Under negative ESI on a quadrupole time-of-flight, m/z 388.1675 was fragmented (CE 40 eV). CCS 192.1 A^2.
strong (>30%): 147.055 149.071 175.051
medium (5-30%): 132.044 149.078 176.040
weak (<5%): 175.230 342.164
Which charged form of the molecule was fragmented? [M+HCOO]-
Formula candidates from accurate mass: C19H22FN3O2 (-0.9 ppm), C11H26FN5O4S (+1.0 ppm), C17H21F4N3 (+6.2 ppm), C16H26ClN3O3 (+8.8 ppm); 43 CHNOPSFCl formulas within 10 ppm
Proposed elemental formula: C19H22FN3O2
Precursor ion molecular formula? C20H23FN3O4-
Connectivity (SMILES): CC(C)(CNC(=O)NCc1cccc(C(N)=O)c1)c1ccc(F)cc1
